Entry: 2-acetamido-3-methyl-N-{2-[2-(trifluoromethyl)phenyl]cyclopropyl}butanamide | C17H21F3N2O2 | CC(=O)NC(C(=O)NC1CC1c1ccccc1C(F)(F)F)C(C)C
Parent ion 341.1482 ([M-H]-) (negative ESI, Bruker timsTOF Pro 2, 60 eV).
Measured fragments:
peak_mz = 133.045; 140.050; 145.027; 160.057; 168.044; 195.056
I(rel) = 20; 16; 100; 9; 8; 2
annotation = C9H6F-; C10H6N-; C7H4F3-; C10H7FN-; -; -
Ion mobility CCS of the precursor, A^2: 178.4
